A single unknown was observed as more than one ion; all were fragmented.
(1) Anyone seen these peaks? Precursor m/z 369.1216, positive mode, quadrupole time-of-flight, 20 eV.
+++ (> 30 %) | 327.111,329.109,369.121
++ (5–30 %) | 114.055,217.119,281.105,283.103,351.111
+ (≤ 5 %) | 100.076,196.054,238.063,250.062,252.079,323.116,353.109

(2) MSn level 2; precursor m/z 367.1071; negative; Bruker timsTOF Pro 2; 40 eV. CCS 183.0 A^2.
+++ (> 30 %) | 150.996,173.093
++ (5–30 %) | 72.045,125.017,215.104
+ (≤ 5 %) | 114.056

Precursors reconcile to 368.1143 from 369.1216 as [M+H]+, 368.1144 from 367.1071 as [M-H]-.
1. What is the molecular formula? C17H21ClN2O5
2. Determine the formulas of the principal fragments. from the [M+H]+ precursor, 351.111 C17H20ClN2O4+; 327.111 C15H20ClN2O4+; 281.105 C14H18ClN2O2+; 217.119 C9H17N2O4+; 114.055 C5H8NO2+
3. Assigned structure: CC(=O)N(CC(=O)O)CC1CN(C(=O)Cc2cccc(Cl)c2)CCO1
